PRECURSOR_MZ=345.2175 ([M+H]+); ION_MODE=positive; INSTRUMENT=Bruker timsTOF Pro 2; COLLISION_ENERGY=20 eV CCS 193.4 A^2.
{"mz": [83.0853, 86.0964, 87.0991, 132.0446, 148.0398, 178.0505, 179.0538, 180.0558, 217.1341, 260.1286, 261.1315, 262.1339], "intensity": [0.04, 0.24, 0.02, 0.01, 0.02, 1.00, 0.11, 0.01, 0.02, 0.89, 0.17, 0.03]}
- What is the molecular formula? C20H28N2O3
- Identity: 2-[2-(cyclohexyloxy)acetamido]-N-cyclopentylbenzamide
- Structure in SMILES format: O=C(COC1CCCCC1)Nc1ccccc1C(=O)NC1CCCC1
